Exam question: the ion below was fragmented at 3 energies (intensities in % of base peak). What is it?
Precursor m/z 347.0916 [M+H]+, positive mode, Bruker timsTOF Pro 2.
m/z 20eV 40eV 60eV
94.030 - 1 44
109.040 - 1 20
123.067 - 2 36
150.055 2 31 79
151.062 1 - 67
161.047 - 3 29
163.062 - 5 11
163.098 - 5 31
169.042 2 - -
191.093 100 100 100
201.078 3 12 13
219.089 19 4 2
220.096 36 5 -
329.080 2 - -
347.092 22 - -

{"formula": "C16H15ClN4O3", "smiles": "CC(C)(Oc1ccc(Cl)cc1)C(=O)Nc1nnc(-c2ccoc2)[nH]1", "name": "2-(4-chlorophenoxy)-N-[5-(furan-3-yl)-4H-1,2,4-triazol-3-yl]-2-methylpropanamide"}
